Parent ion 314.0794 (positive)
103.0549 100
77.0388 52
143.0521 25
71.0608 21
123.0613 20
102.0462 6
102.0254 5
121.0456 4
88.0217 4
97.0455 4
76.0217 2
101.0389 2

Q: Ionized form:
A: [M+H]+
Q: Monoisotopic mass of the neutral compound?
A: 313.0719
Q: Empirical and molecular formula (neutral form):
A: C13H16FN3OS2
Q: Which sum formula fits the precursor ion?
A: C13H17FN3OS2+
Q: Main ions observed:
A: 123.0613 C8H8F+, 121.0456 C8H6F+, 77.0388 C6H5+
Q: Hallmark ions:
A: 77.0388 = phenyl
Q: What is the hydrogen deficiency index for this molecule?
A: 7
Q: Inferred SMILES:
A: CC(c1ccccc1F)S(=O)Cc1nsc(N(C)C)n1
Q: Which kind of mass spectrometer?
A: Bruker timsTOF Pro 2
Q: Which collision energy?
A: 60 eV
Q: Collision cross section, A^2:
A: 163.3
